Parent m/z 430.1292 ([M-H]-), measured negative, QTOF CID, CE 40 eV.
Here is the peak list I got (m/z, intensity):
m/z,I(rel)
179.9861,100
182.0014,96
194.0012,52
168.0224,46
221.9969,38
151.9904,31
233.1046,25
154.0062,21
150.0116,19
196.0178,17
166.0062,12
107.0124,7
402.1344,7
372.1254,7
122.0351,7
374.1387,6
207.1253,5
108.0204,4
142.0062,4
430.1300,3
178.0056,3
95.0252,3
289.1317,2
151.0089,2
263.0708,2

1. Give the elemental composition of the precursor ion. C20H21ClN5O4-
2. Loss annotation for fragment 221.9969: C10H16N4O
3. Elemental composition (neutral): C20H22ClN5O4
4. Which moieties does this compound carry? amide; lactam; benzene ring; pyrazole; aryl chloride
5. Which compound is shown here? 2-{4-[2-(6-chloro-3-oxo-3,4-dihydro-2H-1,4-benzoxazin-4-yl)acetamido]-1H-pyrazol-1-yl}-N-cyclopentylacetamide
6. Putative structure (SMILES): O=C(CN1C(=O)COc2ccc(Cl)cc21)Nc1cnn(CC(=O)NC2CCCC2)c1
